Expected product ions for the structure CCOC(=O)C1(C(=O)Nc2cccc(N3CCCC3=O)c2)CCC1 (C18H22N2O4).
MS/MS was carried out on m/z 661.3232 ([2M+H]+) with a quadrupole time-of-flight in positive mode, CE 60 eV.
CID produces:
m/z | RelativeIntensity
:-: | :-:
81.033 | 5
99.044 | 100
127.075 | 17
155.072 | 6
203.082 | 8
257.092 | 63
285.124 | 27
